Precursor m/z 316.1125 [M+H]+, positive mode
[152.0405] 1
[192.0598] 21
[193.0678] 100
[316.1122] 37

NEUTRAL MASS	315.1041
FORMULA	C16H17N3O2S
SMILES	c1(COc2ccc(OC)cc2)nc(-c2cn(C)nc2C)cs1
NAME	4-(1,3-dimethyl-1H-pyrazol-4-yl)-2-[(4-methoxyphenoxy)methyl]-1,3-thiazole
INSTRUMENT	Bruker timsTOF Pro 2
COLLISION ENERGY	20 eV
CCS	183.5
